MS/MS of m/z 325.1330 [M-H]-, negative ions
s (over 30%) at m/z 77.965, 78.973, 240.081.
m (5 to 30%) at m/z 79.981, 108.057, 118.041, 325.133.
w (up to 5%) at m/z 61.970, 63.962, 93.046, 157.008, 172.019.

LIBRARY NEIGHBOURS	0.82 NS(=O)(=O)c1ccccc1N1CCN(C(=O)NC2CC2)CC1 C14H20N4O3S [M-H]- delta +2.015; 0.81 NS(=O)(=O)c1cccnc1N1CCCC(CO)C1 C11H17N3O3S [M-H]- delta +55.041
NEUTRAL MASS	326.1413
CANDIDATE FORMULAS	C12H24FN2O5P (-1.3 ppm), C14H22N4O3S (-3.0 ppm), C11H24Cl2N6O (+4.3 ppm), C12H21F3N4OS (+4.5 ppm); 20 CHNOPSFCl formulas within 5 ppm
FORMULA	C14H22N4O3S
GROUPS	sulfonamide; urea; pyridine; piperidine
SMILES	O=C(NC(C)C)NS(=O)(=O)c1cnccc1N1CCCCC1
INSTRUMENT	Orbitrap ID-X, MSn scans merged into one pseudo-MS2
COLLISION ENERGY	merged NCE 20/40/45/60
